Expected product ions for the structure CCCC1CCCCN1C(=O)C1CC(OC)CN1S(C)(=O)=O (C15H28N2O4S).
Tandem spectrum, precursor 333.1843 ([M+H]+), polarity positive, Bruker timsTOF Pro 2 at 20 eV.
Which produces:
peak(333.1848, 100)
peak(301.1585, 66)
peak(178.0540, 50)
peak(146.0278, 6)
peak(234.1167, 6)
peak(100.0767, 5)
peak(128.1441, 4)
peak(223.0751, 2)
peak(235.0753, 2)
Ion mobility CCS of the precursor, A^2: 174.9
